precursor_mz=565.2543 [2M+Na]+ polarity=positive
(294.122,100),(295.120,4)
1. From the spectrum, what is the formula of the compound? C15H17N3O2
2. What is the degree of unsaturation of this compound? 9
3. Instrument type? Bruker timsTOF Pro 2
4. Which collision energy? 20 eV
5. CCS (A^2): 246.0
